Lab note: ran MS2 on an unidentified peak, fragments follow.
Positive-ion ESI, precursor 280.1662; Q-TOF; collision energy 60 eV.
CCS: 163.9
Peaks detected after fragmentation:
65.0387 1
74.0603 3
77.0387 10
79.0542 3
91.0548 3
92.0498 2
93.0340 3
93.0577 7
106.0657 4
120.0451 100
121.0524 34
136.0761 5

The [M+H]+ assignment implies a neutral mass of 280.1662 - 1.0073 = 279.1589 Da.
We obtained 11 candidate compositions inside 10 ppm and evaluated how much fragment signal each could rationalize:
C14H21N3O3 +2.3 ppm, 100%
C9H22ClN7O +5.3 ppm, 21%
C8H22N7O2P +6.0 ppm, 28%
C12H18FN7 -6.6 ppm, 39%
C14H21F4N -7.5 ppm, 7%
C12H18FN7 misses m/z 120.0451; C14H21N3O3 gets it as C7H6NO+.
The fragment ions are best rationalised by C14H21N3O3 (delta +2.3 ppm, RDBE 6).
Working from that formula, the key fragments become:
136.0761 C8H10NO+, loss of C6H12N2O2
121.0524 C7H7NO+, loss of C7H15N2O2
120.0451 C7H6NO+, loss of C7H16N2O2
106.0657 C7H8N+, loss of C7H14N2O3
93.0577 C6H7N+, loss of C8H15N2O3
79.0542 C6H7+, loss of C8H15N3O3
77.0387 C6H5+, loss of C8H17N3O3; phenyl
Which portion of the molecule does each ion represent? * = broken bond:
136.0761 *CNc1ccccc1OC
121.0524 *Nc1ccccc1OC
120.0451 *Nc1ccccc1OC
106.0657 *CNc1ccccc1*
Everything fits 3-{2-[(2-methoxyphenyl)amino]-N-methylacetamido}-N-methylpropanamide, C14H21N3O3, SMILES CNC(=O)CCN(C)C(=O)CNc1ccccc1OC.
